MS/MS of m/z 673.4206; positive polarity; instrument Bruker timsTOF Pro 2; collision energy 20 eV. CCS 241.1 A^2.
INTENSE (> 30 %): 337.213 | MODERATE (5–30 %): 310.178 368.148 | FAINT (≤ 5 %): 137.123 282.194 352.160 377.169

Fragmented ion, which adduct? [2M+H]+. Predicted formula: C19H24N6. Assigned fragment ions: 337.213 C19H25N6+. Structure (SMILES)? Cc1cccc2c(N3CCCC3c3nncn3CC(C)C)ncnc12.
